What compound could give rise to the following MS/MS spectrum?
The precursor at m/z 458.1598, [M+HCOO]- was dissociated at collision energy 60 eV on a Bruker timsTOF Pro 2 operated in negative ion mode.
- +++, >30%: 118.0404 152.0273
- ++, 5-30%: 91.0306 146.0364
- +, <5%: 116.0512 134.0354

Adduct [M+HCOO]- -> M = 458.1598 - 44.9982 = 413.1616 Da
The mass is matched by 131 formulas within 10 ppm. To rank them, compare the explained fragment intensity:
C20H24N5O3P -0.2 ppm, 100%
C21H24ClN5O2 -0.6 ppm, 100%
C19H20FN7O3 +1.0 ppm, 100%
C18H27N3O6S -1.1 ppm, 100%
C16H25Cl2N9 +1.5 ppm, 100%
Same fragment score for C21H24ClN5O2 and C16H25Cl2N9; reported formula C21H24ClN5O2 (error -0.6 ppm, RDBE 12).
Which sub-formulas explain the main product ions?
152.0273 C8H7ClN-, loss of C14H18N4O4
146.0364 C7H4N3O-, loss of C15H21ClN2O3
118.0404 C6H4N3-, loss of C16H21ClN2O4
Interpreted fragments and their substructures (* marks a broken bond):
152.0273 *NCC(*)c1ccc(Cl)cc1
146.0364 *C(=O)c1cnn2ncccc12
118.0404 *c1cnn2ncccc12
The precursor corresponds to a C21H24ClN5O2 species with structure CC1(C)CN(C(CNC(=O)c2cnn3ncccc23)c2ccc(Cl)cc2)CCO1.
